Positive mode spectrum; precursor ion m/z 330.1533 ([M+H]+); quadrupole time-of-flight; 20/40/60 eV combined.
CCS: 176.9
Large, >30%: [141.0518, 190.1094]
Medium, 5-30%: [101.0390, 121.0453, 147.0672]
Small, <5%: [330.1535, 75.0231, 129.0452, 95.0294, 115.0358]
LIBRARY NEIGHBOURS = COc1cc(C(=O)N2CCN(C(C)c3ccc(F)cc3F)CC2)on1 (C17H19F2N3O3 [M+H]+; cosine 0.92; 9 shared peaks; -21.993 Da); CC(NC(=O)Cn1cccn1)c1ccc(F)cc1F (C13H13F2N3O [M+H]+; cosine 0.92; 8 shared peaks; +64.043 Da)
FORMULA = C17H17F2N5
SMILES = CC(c1ccc(F)cc1F)N1CCN(c2nccnc2C#N)CC1
